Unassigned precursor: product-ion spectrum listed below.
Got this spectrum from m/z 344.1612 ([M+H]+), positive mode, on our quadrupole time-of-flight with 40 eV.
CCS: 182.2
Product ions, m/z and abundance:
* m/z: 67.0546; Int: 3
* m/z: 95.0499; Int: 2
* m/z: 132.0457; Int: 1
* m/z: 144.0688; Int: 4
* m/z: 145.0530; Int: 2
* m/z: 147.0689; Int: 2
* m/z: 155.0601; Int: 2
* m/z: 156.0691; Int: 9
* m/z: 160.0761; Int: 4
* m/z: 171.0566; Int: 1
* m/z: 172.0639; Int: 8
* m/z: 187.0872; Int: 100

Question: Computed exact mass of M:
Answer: 343.1532
Question: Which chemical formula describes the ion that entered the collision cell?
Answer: C18H22N3O4+
Question: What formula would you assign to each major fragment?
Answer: 187.0872 C11H11N2O+, 172.0639 C10H8N2O+, 156.0691 C10H8N2+
Question: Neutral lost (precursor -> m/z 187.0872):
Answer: C7H11NO3
Question: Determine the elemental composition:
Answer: C18H21N3O4
Question: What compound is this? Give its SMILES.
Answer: COc1ccc(-n2ccc(CNC(=O)C3CCC(C(=O)O)C3)n2)cc1
